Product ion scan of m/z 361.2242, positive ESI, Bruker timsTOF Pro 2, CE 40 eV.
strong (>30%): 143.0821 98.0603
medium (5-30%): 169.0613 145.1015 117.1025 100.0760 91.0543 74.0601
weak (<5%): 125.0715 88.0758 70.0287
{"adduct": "[M+H]+", "formula": "C19H28N4O3", "groups": "urea, benzene ring, morpholine", "name": "2-{[(methylcarbamoyl)amino]methyl}-N-[(1-phenylcyclobutyl)methyl]morpholine-4-carboxamide", "smiles": "CNC(=O)NCC1CN(C(=O)NCC2(c3ccccc3)CCC2)CCO1"}
